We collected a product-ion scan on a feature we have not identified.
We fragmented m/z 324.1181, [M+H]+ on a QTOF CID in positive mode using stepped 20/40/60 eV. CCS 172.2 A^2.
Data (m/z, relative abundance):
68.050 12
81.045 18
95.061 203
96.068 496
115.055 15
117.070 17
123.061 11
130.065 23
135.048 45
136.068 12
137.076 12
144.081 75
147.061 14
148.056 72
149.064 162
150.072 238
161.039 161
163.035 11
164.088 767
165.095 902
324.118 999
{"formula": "C15H18FN3O2S", "smiles": "Cc1ccc2c(c1F)N(S(=O)(=O)c1cnn(C)c1C)CCC2"}
